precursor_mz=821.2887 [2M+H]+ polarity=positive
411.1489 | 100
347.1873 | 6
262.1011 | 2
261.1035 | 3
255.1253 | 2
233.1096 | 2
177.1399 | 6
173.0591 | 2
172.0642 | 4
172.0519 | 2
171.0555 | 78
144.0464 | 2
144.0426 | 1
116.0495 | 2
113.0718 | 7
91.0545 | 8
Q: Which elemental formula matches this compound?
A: C21H22N4O3S
Q: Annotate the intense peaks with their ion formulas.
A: 171.0555 C10H7N2O+, 113.0718 C5H9N2O+, 91.0545 C7H7+
Q: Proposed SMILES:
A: c1ccccc1CS(=O)(=O)N1CCN(C(=O)c2c[nH]nc2-c2ccccc2)CC1
Q: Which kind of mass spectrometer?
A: Bruker timsTOF Pro 2
Q: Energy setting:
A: 20/40/60 eV combined
